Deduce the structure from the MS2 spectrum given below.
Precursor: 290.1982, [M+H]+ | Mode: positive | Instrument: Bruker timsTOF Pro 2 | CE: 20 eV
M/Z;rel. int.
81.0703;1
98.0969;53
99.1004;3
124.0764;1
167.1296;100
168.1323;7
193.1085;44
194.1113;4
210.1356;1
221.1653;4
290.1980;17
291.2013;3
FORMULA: C15H23N5O
SMILES: O=C(NC1CC=CCC1)N1CCC(Cn2cncn2)CC1
